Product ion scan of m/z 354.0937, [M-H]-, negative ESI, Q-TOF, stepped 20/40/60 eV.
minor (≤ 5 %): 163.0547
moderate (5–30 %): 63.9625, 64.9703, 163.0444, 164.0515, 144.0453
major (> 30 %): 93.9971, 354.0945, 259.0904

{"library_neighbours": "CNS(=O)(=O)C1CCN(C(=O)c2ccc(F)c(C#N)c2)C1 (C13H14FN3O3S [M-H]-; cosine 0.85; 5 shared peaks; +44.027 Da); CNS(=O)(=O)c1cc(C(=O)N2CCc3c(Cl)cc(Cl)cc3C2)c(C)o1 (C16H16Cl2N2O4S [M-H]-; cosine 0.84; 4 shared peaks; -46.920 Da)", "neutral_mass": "355.1002", "formula": "C15H18FN3O4S", "groups": "amide; lactam; sulfonamide; benzene ring; pyrrolidine; aryl fluoride", "smiles": "CNS(=O)(=O)C1CCN(C(=O)c2cc3c(cc2F)NC(=O)CC3)C1"}
